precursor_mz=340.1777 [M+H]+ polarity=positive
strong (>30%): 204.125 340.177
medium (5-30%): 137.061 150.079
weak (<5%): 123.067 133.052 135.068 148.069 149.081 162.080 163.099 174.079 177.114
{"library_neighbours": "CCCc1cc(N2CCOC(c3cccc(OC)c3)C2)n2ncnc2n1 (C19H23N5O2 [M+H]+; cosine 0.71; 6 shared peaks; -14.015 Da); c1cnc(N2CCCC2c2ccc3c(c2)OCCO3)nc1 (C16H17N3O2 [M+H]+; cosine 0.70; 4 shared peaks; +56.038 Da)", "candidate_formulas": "C18H21N5O2 (+2.6 ppm), C13H27FN3O4P (-5.6 ppm), C15H27F2NO3S (+7.2 ppm); 33 CHNOPSFCl formulas within 10 ppm", "formula": "C18H21N5O2", "fragments": "204.125 C10H14N5+; 150.079 C6H8N5+; 137.061 C8H9O2+", "rdbe": "11", "groups": "methoxy; benzene ring; pyrazole; pyrimidine", "smiles": "COc1ccc2c(c1)OC(C)(C)CN(c1ncnc3c1cnn3C)C2", "name": "8-methoxy-2,2-dimethyl-4-{1-methyl-1H-pyrazolo[3,4-d]pyrimidin-4-yl}-2,3,4,5-tetrahydro-1,4-benzoxazepine", "instrument": "Bruker timsTOF Pro 2", "collision_energy": "20/40/60 eV combined", "ccs": "180.2"}
